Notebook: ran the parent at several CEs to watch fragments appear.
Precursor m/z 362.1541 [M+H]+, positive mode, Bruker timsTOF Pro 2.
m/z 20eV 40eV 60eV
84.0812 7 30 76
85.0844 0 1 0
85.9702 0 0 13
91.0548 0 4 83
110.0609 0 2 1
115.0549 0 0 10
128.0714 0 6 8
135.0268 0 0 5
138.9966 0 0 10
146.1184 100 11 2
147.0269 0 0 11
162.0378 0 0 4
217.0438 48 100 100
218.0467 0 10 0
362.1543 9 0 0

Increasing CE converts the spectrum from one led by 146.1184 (C7H16NO2+) to one led by 217.0438 (C11H9N2OS+).
Fragments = 217.0438 C11H9N2OS+, 146.1184 C7H16NO2+, 138.9966 C5H3N2OS+, 91.0548 C7H7+, 84.0812 C5H10N+
Formula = C18H23N3O3S
Smiles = O=C(Nc1ncc(Cc2ccccc2)s1)N1CCCC(OCCO)C1
